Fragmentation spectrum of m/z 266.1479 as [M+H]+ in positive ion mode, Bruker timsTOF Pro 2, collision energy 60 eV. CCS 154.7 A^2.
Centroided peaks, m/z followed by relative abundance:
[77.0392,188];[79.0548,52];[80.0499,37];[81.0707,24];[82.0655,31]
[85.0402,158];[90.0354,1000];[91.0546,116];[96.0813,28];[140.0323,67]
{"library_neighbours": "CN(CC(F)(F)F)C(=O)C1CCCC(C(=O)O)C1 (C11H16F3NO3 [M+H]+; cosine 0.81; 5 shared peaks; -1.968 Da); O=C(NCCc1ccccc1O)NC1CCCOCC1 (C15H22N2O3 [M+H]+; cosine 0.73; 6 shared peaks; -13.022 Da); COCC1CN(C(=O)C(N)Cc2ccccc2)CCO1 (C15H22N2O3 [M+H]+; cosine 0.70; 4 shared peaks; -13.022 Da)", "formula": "C11H18F3N3O", "fragments": "140.0323 C4H5F3NO+, 91.0546 C7H7+, 85.0402 C3H5N2O+", "smiles": "CN(CC(F)(F)F)C(=O)N1CC(N)C2(CCC2)C1"}
